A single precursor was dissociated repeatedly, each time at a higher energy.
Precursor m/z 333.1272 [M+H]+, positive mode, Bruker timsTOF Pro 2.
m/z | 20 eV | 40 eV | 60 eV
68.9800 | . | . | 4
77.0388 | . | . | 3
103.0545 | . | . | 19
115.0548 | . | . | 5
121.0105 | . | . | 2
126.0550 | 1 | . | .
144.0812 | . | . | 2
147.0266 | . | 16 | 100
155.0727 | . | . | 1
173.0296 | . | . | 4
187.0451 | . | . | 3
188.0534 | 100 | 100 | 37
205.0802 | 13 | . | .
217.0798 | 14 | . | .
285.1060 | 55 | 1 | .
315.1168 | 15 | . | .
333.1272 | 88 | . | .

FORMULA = C17H20N2O3S
SMILES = Cc1nc(-c2cccc(CNC(=O)C3(O)CCOCC3)c2)cs1
